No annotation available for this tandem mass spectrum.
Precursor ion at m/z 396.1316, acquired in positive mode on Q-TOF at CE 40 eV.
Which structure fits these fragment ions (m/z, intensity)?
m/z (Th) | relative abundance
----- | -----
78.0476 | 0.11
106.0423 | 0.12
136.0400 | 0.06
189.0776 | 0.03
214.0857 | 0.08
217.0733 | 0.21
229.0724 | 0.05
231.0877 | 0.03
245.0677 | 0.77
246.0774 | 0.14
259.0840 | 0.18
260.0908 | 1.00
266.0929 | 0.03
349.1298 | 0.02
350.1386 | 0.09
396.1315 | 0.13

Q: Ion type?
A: [M+H]+
Q: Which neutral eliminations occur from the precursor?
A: NO2 (a nitro radical) to 350.1386
Q: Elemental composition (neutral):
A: C19H17N5O5
Q: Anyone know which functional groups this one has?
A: methoxy, nitro, benzene ring, pyrimidine
Q: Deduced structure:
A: COc1cc2c(cc1OC)n(Cc1ccc([N+](=O)[O-])cc1)c(=O)n1nc(C)nc21
